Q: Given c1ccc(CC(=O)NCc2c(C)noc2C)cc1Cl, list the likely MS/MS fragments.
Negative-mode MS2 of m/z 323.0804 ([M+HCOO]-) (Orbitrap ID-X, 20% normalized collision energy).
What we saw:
| m/z | rel. int. |
|---|---|
| 44.998 | 999 |
| 125.016 | 350 |
| 277.075 | 302 |
| 41.998 | 20 |
